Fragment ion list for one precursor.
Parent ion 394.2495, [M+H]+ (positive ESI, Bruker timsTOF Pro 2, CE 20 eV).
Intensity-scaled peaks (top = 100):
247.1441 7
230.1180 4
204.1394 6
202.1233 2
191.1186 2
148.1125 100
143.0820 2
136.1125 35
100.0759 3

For [M+H]+ the neutral molecule weighs 394.2495 - 1.0073 = 393.2422.
36 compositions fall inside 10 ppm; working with C24H31N3O2 (+1.5 ppm; RDBE 11).
Explained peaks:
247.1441 C14H19N2O2+, loss of C10H13N
230.1180 C14H16NO2+, loss of C10H16N2
204.1394 C13H18NO+, loss of C11H14N2O
148.1125 C10H14N+, loss of C14H18N2O2
136.1125 C9H14N+, loss of C15H18N2O2
Structural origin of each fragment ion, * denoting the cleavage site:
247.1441 *NC(=O)N1CCCC2OC(c3ccccc3)CC21
230.1180 *C(=O)N1CCCC2OC(c3ccccc3)CC21
204.1394 *N1CCCC2OC(c3ccccc3)CC21
148.1125 *Cc1ccc(NCCC)cc1
It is rac-(2R,3aR,7aR)-2-phenyl-N-{[4-(propylamino)phenyl]methyl}-octahydrofuro[3,2-b]pyridine-4-carboxamide, C24H31N3O2; SMILES string CCCNc1ccc(CNC(=O)N2CCCC3OC(c4ccccc4)CC32)cc1.
Caveat: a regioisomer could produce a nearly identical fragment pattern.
